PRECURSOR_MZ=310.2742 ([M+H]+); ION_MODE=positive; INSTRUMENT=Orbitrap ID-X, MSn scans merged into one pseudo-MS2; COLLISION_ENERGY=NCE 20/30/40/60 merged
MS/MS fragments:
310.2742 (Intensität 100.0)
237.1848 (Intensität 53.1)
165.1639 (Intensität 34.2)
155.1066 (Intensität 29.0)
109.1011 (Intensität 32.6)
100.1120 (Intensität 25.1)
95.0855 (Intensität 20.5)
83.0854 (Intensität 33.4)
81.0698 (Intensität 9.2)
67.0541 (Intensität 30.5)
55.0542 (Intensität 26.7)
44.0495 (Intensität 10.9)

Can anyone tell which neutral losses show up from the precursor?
C4H11N (diethylamine) to 237.1848
Which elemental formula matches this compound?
C19H35NO2
List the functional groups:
ester; tertiary amine
Identify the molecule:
dicyclomine
Best-matching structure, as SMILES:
CCN(CC)CCOC(=O)C1(C2CCCCC2)CCCCC1
